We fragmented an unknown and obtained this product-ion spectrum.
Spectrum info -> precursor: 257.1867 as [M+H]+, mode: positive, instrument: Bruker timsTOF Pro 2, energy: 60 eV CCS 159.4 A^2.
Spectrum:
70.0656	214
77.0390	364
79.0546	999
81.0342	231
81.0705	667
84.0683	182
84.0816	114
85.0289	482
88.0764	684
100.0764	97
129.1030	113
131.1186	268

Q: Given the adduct [M+H]+, what is the neutral mass? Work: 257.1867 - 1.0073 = 256.1794 Da.
Filtering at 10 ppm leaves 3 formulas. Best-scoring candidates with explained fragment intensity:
C13H24N2O3 +2.9 ppm, 92%
C11H21FN6 -6.8 ppm, 58%
C13H24F4 -7.8 ppm, 0%
For C13H24N2O3, m/z 88.0764 corresponds to C4H10NO+; C11H21FN6 offers no such fragment.
Assigned: C13H24N2O3; ppm error +2.9; rings + double bonds 3.
With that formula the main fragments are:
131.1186 C6H15N2O+, loss of C7H10O2
88.0764 C4H10NO+, loss of C9H15NO2
85.0289 C4H5O2+, loss of C9H20N2O
84.0683 C4H8N2+, loss of C9H17O3
81.0705 C6H9+, loss of C7H16N2O3
81.0342 C5H5O+, loss of C8H20N2O2
79.0546 C6H7+, loss of C7H18N2O3
77.0390 C6H5+, loss of C7H20N2O3
70.0656 C4H8N+, loss of C9H17NO3
Suggested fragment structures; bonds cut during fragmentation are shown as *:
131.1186 *N1CCN(CCO)CC1
84.0683 *N1CCN(*)CC1
Match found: C13H24N2O3 / O=C(CCC1CCCO1)N1CCN(CCO)CC1
